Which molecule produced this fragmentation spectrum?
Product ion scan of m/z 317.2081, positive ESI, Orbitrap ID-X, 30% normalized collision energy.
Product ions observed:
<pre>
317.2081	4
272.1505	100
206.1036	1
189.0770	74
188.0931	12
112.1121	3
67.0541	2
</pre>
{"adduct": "[M+H]+", "formula": "C16H24N6O", "smiles": "Cc1nn(C)c(-n2cccn2)c1C(=O)NC1CCCC1N(C)C"}
